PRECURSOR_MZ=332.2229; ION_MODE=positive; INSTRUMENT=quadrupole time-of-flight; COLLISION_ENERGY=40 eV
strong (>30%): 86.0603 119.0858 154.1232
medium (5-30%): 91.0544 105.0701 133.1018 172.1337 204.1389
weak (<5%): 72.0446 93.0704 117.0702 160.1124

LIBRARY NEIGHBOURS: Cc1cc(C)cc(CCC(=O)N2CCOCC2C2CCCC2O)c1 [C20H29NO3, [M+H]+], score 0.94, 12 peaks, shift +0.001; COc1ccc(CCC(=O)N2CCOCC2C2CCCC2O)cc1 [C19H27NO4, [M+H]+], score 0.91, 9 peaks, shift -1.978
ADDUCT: [M+H]+
FORMULA: C20H29NO3
SMILES: OC1CCCC1C1COCCN1C(=O)CCc1ccc(CC)cc1
